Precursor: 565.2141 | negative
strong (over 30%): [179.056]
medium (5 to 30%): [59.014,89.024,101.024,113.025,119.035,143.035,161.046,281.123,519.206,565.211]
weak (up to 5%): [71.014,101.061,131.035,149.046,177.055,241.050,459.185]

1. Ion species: [M+HCOO]-
2. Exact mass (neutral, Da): 520.2156
3. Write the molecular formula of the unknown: C23H36O13
4. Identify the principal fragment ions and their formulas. 519.206 C23H35O13-, 179.056 C6H11O6-, 161.046 C6H9O5-, 143.035 C6H7O4-, 119.035 C4H7O4-, 113.025 C5H5O3-, 89.024 C3H5O3-, 59.014 C2H3O2-
5. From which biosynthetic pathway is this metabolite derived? Terpenoids > Monoterpenoids > Iridoids monoterpenoids
6. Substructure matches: ester, alcohol, glycoside
7. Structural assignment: CC(=O)OCC1(O)C(O)CC2C(COC3OC(CO)C(O)C(O)C3O)=COC(OC(=O)CC(C)C)C21
8. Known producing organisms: Viburnum suspensum
9. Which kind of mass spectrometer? Orbitrap ID-X
10. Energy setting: 15% (normalized)
